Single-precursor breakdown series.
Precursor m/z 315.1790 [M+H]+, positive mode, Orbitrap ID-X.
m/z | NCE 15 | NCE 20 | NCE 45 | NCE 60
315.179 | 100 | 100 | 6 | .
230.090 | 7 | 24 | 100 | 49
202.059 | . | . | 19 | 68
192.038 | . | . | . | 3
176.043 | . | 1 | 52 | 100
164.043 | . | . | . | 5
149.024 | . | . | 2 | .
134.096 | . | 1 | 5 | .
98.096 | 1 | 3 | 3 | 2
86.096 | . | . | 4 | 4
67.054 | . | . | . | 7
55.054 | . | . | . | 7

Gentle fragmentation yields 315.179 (C15H22F3N4+) as the main ion, while stronger fragmentation makes 176.043 (C6H5F3N3+) the main ion.
- Empirical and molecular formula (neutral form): C15H21F3N4
- What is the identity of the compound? 1'-[4-(trifluoromethyl)pyrimidin-2-yl]-1,4'-bipiperidine
- SMILES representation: C1CCCCN1C1CCN(c2nccc(C(F)(F)F)n2)CC1
